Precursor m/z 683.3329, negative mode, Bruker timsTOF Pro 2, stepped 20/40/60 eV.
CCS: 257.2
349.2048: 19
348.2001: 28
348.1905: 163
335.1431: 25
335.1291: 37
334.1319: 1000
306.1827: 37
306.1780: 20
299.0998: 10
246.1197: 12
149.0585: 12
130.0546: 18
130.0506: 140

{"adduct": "[2M-H]-", "formula": "C18H22N4O3", "smiles": "C1CN(c2nccc(OC)n2)CCN1C(=O)c1cc(C)ccc1OC", "name": "4-methoxy-2-[4-(2-methoxy-5-methylbenzoyl)piperazin-1-yl]pyrimidine"}
